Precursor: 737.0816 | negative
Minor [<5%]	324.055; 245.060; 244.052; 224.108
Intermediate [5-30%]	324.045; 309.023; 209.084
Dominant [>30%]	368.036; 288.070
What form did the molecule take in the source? [2M-H]-
Molecular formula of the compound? C16H16ClNO5S
Product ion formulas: 288.070 C15H14NO3S-
Best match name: 2-chloro-5-(4-methoxy-2,5-dimethylbenzenesulfonamido)benzoic acid
Deduced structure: O=S(=O)(Nc1ccc(Cl)c(C(=O)O)c1)c1cc(C)c(OC)cc1C
MS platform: Bruker timsTOF Pro 2
CE: 60 eV
CCS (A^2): 242.9
